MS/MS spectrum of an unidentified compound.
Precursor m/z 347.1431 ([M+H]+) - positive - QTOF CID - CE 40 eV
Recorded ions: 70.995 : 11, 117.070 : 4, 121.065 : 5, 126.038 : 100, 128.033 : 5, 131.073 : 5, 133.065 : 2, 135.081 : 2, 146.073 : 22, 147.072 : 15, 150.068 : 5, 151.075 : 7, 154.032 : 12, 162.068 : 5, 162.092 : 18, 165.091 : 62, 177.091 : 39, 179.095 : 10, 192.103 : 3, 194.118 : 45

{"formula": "C18H22N2O3S", "groups": "amide, methoxy, benzene ring, thiazole", "smiles": "CCc1nc(CC(=O)N2CCc3cc(OC)c(OC)cc3C2)cs1"}
